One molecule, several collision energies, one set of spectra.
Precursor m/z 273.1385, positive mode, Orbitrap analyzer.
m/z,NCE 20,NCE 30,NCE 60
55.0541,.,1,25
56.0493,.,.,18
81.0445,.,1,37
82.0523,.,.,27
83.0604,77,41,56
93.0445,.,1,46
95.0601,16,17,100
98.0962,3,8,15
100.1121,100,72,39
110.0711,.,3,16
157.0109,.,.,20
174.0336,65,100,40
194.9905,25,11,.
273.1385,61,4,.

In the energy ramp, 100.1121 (C6H14N+) starts as the base peak and 95.0601 (C5H7N2+) ends as it.
What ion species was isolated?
[M+H]+
Key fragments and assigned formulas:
174.0336 C5H8N3O2S+, 110.0711 C5H8N3+, 100.1121 C6H14N+, 98.0962 C6H12N+, 95.0601 C5H7N2+, 93.0445 C5H5N2+, 83.0604 C4H7N2+, 82.0523 C4H6N2+
Formula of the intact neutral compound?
C11H20N4O2S
Which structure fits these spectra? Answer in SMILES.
C(NS(=O)(=O)N1CCCCC1C)c1cn[nH]c1C
